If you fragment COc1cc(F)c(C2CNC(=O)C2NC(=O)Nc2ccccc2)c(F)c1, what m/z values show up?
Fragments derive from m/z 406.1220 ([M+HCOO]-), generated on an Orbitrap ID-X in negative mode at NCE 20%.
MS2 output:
41.9981 ... 13; 44.9978 ... 41; 135.0560 ... 100; 221.0727 ... 5; 267.0578 ... 7; 360.1134 ... 2
